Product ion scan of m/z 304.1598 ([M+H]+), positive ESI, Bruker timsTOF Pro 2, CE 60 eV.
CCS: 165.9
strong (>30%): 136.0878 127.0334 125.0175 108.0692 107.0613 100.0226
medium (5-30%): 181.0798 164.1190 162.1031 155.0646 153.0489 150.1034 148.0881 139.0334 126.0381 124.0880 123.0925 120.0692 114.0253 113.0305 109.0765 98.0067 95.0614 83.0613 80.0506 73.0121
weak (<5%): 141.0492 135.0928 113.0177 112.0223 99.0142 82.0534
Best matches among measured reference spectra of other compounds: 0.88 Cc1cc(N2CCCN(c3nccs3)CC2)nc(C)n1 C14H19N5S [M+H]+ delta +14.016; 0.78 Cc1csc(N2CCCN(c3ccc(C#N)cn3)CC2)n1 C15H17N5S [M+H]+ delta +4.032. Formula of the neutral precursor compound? C15H21N5S. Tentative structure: Cc1cc(N2CCCN(c3nc(C)cs3)CC2)nc(C)n1.
